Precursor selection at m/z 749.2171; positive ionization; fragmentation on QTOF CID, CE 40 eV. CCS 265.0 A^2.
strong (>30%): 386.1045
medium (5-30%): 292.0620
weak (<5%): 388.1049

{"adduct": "[2M+Na]+", "neutral_mass": "363.1140", "formula": "C18H21NO5S", "precursor_ion": "C36H42N2NaO10S2+", "fragments": "386.1045 C18H21NNaO5S+, 292.0620 C12H15NNaO4S+", "smiles": "COc1ccccc1C(=O)N(Cc1ccc(C)o1)C1CCS(=O)(=O)C1"}
